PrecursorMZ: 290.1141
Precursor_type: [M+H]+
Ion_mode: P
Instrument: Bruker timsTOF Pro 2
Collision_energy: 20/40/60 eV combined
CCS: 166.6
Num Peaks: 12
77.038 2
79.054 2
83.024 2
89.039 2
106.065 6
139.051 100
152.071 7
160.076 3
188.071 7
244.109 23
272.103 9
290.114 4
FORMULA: C14H15N3O4
SMILES: Cc1noc(CCC(=O)Nc2cccc(CC(=O)O)c2)n1
